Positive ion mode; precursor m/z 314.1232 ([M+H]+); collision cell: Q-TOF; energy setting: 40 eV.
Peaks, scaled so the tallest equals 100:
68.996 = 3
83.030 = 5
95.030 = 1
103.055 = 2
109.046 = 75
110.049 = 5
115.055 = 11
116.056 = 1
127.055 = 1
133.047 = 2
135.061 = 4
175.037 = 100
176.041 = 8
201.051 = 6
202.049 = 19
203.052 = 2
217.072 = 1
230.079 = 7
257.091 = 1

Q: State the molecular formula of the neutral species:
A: C13H14F3N5O
Q: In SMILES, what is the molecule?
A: c1(C2(NCc3nnnn3C)CC2)cccc(OC(F)(F)F)c1
Q: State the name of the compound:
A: N-[(1-methyl-1H-1,2,3,4-tetrazol-5-yl)methyl]-1-[3-(trifluoromethoxy)phenyl]cyclopropan-1-amine
